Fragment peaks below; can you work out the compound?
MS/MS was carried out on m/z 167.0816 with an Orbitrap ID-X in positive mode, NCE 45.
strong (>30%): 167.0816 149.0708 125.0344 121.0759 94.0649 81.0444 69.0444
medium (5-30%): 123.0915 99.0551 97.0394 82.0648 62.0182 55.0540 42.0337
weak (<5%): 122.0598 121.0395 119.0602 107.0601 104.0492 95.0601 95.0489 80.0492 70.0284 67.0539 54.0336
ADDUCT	[M+H]+
NEUTRAL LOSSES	CH2O2 (formic acid (or H2O + CO)) to 121.0759
FORMULA	C8H10N2O2
SMILES	O=C(O)c1cnn2c1CCCC2
